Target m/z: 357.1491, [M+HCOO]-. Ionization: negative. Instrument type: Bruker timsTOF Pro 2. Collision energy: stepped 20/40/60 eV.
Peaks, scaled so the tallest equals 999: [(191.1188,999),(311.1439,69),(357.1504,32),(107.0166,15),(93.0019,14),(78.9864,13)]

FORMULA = C15H24N2O3S
SMILES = CCS(=O)(=O)CCNC(=O)NC(C)c1cc(C)cc(C)c1
NAME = 1-[1-(3,5-dimethylphenyl)ethyl]-3-[2-(ethanesulfonyl)ethyl]urea
